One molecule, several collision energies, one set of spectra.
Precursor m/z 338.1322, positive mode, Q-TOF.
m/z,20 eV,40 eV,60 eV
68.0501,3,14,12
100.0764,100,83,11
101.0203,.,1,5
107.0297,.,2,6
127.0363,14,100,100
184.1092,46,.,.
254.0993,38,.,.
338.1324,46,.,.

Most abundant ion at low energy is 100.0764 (C5H10NO+); at high energy it is 127.0363 (C7H5F2+).
Question: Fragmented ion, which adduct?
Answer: [M+H]+
Question: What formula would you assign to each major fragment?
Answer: 254.0993 C13H14F2NO2+; 127.0363 C7H5F2+; 100.0764 C5H10NO+; 68.0501 C4H6N+
Question: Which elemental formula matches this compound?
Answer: C16H17F2N3O3
Question: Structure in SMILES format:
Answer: COC1CC(c2nc(C)no2)N(C(=O)Cc2ccc(F)cc2F)C1
